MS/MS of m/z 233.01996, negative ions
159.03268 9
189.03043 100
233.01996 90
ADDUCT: [M-H]-
FORMULA: C10H6N2O5
PRECURSOR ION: C10H5N2O5-
NEUTRAL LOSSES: CO2 (carbon dioxide) to 189.03043
SMILES: O=C(O)c1c[nH]c2c([N+](=O)[O-])cccc2c1=O
INSTRUMENT: Orbitrap ID-X
COLLISION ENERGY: 20% (normalized)
